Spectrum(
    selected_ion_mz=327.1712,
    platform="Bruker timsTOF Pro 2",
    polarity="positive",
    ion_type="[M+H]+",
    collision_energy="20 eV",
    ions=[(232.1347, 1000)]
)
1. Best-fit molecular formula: C19H22N2O3
2. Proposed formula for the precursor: C19H23N2O3+
3. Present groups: amide, methoxy, benzene ring, pyridine, pyrrolidine
4. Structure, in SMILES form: COC1CC(COc2cccnc2)N(C(=O)Cc2ccccc2)C1
